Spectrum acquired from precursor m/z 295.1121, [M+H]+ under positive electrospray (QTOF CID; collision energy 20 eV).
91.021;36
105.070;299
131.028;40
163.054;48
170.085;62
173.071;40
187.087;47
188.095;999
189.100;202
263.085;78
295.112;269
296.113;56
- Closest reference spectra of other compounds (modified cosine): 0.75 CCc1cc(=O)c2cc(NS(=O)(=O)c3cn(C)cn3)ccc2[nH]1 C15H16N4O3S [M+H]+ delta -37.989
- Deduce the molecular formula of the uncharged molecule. C14H18N2O3S
- Give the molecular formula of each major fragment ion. 263.085 C13H15N2O2S+, 188.095 C11H12N2O+, 187.087 C11H11N2O+, 131.028 C4H7N2OS+, 105.070 C8H9+
- Which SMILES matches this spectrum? COCCS(=O)Cc1noc(Cc2ccccc2C)n1
